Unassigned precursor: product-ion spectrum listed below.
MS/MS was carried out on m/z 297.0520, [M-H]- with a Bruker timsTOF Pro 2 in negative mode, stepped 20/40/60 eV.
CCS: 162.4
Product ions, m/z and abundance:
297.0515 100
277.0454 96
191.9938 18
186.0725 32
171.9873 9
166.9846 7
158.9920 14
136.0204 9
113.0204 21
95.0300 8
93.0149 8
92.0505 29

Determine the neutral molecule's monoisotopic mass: 298.0588. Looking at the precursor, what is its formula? C13H11F2N2O2S-. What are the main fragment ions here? 277.0454 C13H10FN2O2S-; 191.9938 C6H4F2NO2S-; 171.9873 C6H3FNO2S-; 158.9920 C6H4FO2S-; 113.0204 C6H3F2-; 95.0300 C6H4F-; 93.0149 C6H2F-; 92.0505 C6H6N-. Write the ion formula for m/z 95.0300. C6H4F-. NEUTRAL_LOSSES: FH (hydrogen fluoride) to 277.0454. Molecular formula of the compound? C13H12F2N2O2S. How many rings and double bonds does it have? 8. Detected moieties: sulfonamide, benzene ring, pyridine, aryl fluoride. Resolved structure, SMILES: O=S(=O)(NCCc1cccnc1)c1cccc(F)c1F.
